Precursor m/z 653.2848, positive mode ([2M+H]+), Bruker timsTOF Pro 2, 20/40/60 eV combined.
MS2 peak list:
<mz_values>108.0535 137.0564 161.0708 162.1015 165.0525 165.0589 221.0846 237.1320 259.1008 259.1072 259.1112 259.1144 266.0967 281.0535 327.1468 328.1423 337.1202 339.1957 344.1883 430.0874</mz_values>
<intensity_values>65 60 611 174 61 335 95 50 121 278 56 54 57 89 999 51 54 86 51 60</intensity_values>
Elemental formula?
C17H18N4O3
State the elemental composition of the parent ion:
C34H37N8O6+
Key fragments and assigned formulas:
327.1468 C17H19N4O3+, 259.1072 C14H15N2O3+, 161.0708 C9H9N2O+
Which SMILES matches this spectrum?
COc1ccccc1-c1noc(C2OCCC2Cn2ccnc2)n1
